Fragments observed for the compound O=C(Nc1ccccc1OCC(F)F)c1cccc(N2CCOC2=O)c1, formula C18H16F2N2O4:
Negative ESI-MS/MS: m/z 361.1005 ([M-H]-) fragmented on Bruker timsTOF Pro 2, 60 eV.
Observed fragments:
77.040 63
86.025 124
108.046 30
115.042 26
116.051 29
117.059 34
118.029 57
131.038 36
132.045 30
134.025 999
158.025 88
168.046 27
